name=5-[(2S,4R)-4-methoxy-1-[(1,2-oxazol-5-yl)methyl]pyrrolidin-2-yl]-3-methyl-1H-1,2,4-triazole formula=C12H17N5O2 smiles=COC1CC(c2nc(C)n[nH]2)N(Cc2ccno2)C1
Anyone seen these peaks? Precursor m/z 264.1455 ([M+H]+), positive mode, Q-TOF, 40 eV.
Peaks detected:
68.0505:5[C4H6N+] 78.0349:3[C5H4N+] 80.0503:21[C5H6N+] 82.0296:32[C4H4NO+] 84.0567:16[C3H6N3+] 86.0609:4[C4H8NO+] 92.0502:6[C6H6N+] 94.0657:18[C6H8N+] 104.0501:10 107.0611:3[C6H7N2+] 110.0717:5[C5H8N3+] 121.0766:18[C7H9N2+] 132.0450:7[C8H6NO+] 132.0687:3[C8H8N2+] 133.0642:6 134.0720:21[C7H8N3+] 149.0718:100[C8H9N2O+] 181.0978:25[C9H13N2O2+] 195.1245:3[C9H15N4O+]
CCS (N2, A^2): 158.1
